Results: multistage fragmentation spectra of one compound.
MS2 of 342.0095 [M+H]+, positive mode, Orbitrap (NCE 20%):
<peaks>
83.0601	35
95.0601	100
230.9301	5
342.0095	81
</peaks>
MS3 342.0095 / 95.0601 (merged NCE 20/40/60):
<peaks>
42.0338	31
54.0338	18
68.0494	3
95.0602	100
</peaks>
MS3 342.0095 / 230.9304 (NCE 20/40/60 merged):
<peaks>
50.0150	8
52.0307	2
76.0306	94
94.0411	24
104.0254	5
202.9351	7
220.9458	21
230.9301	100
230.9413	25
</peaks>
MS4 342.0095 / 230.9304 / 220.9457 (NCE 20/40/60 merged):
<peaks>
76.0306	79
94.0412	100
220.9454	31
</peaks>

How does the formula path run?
C12H13IN3O+, minus C7H6INO gives C5H7N2+
C12H13IN3O+, minus C5H9N3 gives C7H4IO+
formula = C12H12IN3O
smiles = Cn1cc(CNC(=O)c2cccc(I)c2)cn1
